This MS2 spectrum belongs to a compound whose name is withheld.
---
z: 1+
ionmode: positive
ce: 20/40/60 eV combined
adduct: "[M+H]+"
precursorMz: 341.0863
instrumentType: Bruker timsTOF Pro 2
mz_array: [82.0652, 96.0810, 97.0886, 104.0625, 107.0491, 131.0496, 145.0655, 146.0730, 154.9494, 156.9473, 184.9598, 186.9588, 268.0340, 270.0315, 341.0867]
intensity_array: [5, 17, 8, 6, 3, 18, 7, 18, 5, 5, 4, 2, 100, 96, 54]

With [M+H]+ as the ion type, we get M = 341.0863 - 1.0073 = 340.0790.
Allowing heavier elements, C15H21BrN2O2 fits at +1.1 ppm (RDBE 6).
Interpretation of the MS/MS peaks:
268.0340 C12H15BrNO+, loss of C3H7NO
146.0730 C10H10O+, loss of C5H12BrN2O
131.0496 C9H7O+, loss of C6H15BrN2O
97.0886 C6H11N+, loss of C9H11BrNO2
96.0810 C6H10N+, loss of C9H12BrNO2
Conclusion: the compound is CNC(=O)CCN1CCC(Oc2cccc(Br)c2)CC1, formula C15H21BrN2O2.
A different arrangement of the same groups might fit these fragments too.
